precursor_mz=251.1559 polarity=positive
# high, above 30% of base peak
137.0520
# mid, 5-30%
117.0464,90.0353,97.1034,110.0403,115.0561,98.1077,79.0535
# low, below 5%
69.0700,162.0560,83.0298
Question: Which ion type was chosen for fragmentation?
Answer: [M+H]+
Question: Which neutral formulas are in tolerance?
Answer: C14H19FN2O (+1.9 ppm), C11H20F2N2O2 (-2.6 ppm), C12H24FO2P (-4.7 ppm), C13H24ClFO (-5.4 ppm), C17H18N2 (+6.5 ppm); 9 CHNOPSFCl formulas within 10 ppm
Question: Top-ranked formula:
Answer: C14H19FN2O
Question: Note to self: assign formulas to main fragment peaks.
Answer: 137.0520 C7H6FN2+, 110.0403 C6H5FN+, 97.1034 C7H13+
Question: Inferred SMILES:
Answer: C(C(C)CO)C(CC)Nc1ccc(C#N)cc1F
Question: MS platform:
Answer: Bruker timsTOF Pro 2
Question: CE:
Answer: 40 eV
Question: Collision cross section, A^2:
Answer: 160.0
